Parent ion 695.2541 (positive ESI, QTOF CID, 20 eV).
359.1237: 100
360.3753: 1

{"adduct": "[2M+Na]+", "formula": "C17H16N6O2", "fragments": "359.1237 C17H16N6NaO2+"}
